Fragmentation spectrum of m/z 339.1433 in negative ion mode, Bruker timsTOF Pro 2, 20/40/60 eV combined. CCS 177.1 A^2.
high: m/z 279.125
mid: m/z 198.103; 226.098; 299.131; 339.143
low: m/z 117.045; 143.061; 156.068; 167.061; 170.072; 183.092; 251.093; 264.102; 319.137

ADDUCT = [M-H]-
CANDIDATE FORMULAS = C16H19F3N4O (-1.5 ppm), C12H26FN4O2PS (+2.2 ppm), C13H20F4N4O2 (-4.9 ppm), C10H22ClFN8O2 (-9.6 ppm); 55 CHNOPSFCl formulas within 10 ppm
FORMULA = C16H19F3N4O
SMILES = CN(CC(F)(F)F)C(=O)N1CCCCC1c1nc2ccccc2[nH]1
NAME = 2-(1H-1,3-benzodiazol-2-yl)-N-methyl-N-(2,2,2-trifluoroethyl)piperidine-1-carboxamide
